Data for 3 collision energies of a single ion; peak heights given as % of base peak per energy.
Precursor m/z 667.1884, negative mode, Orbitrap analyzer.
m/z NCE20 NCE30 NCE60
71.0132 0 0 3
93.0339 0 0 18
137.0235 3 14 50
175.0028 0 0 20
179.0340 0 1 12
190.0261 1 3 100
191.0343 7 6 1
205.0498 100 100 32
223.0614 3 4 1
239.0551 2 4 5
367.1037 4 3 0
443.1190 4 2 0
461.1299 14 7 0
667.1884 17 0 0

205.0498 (C11H9O4-) dominates at low energy and 190.0261 (C10H6O4-) at high energy.
Adduct	[M-H]-
Formula	C30H36O17
Class	Phenylpropanoids and polyketides / Cinnamic acids and derivatives
Smiles	COc1cc(C=CC(=O)OC2C(O)C(CO)OC2(CO)OC2OC(COC(=O)c3ccc(O)cc3)C(O)C(O)C2O)cc(OC)c1O
Name	Tenuifoliside B
